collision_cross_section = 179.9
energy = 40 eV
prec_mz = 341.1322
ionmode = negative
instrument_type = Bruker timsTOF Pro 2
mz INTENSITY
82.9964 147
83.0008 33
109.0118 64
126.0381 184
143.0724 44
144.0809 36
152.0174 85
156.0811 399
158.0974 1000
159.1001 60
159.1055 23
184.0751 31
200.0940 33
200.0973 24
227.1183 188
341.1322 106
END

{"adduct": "[M-H]-", "neutral_mass": "342.1402", "precursor_ion": "C19H21N2O2S-", "fragments": "227.1183 C14H15N2O-; 158.0974 C11H12N-; 156.0811 C11H10N-", "formula": "C19H22N2O2S", "rdbe": "10", "groups": "amide, alcohol, benzene ring, indole, thiophene", "smiles": "CCc1cccc2c(CC(=O)NC(CCO)c3cccs3)c[nH]c12"}
